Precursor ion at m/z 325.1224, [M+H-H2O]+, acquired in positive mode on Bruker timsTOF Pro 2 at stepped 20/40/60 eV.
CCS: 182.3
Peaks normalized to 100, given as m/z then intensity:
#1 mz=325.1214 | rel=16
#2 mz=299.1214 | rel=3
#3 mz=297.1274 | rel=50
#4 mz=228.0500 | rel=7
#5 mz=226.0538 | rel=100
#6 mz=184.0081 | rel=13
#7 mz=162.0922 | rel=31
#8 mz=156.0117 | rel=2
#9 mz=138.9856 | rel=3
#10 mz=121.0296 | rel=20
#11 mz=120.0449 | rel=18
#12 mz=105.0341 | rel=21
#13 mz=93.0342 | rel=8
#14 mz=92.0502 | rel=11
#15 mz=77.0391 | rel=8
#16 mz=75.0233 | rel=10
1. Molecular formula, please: C15H22N2O5S
2. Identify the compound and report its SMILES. CC(C)NS(=O)(=O)c1ccc(C(=O)NCC(C)(C)C(=O)O)cc1
